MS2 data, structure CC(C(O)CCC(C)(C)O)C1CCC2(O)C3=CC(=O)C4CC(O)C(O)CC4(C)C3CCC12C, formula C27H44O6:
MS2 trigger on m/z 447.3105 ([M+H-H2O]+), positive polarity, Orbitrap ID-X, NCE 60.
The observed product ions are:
abundant (> 30 %): 67.054 81.070 109.101 301.181. less abundant (5–30 %): 55.054 69.070 79.054 93.070 95.085 105.070 107.085 119.086 131.086 143.085 145.101 173.096 225.128 283.170 302.188.
